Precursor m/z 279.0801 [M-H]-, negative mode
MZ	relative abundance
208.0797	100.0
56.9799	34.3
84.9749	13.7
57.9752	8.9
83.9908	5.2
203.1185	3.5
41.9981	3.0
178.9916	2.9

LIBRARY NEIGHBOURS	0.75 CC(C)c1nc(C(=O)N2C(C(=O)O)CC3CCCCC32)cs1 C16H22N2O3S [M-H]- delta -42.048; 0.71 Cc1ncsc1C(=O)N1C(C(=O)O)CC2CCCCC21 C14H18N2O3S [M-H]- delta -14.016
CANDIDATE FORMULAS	C7H17N6O2PS (+0.9 ppm), C13H16N2O3S (-2.8 ppm), C14H17O4P (+3.3 ppm), C13H19ClF2S (+3.5 ppm); 16 CHNOPSFCl formulas within 5 ppm
FORMULA	C13H16N2O3S
PRECURSOR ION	C13H15N2O3S-
FRAGMENTS	208.0797 C11H14NOS-, 83.9908 C3H2NS-
DIAGNOSTIC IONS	41.9981 = cyanate
RDBE	7
GROUPS	carboxylic acid, amide, pyrrolidine, thiazole
SMILES	O=C(O)C1CC2CCCCC2N1C(=O)c1cscn1
INSTRUMENT	Orbitrap ID-X
COLLISION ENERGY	NCE 60
